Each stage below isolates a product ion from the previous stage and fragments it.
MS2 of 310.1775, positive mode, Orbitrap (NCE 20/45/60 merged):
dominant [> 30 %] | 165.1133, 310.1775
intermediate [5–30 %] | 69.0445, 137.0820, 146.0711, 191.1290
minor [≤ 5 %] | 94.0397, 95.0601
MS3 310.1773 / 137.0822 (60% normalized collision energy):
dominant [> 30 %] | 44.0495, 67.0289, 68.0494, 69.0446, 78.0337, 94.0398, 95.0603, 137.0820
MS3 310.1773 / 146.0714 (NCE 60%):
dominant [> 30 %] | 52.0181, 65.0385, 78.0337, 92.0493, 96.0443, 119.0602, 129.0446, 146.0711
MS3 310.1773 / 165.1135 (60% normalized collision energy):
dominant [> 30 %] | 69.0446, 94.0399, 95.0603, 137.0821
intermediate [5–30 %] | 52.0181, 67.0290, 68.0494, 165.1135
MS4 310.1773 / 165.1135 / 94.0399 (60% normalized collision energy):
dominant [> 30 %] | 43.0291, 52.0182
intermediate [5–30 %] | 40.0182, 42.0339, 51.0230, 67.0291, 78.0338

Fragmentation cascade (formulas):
C16H20N7+, minus C10H11N3 gives C6H9N4+
C16H20N7+, minus C8H12N4 gives C8H8N3+
C16H20N7+, minus C8H7N3 gives C8H13N4+, minus C4H9N gives C4H4N3+
{"adduct": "[M+H]+", "formula": "C16H19N7", "smiles": "CCNc1ccnc(N2CCN(c3cccnc3C#N)CC2)n1", "name": "3-{4-[4-(ethylamino)pyrimidin-2-yl]piperazin-1-yl}pyridine-2-carbonitrile"}
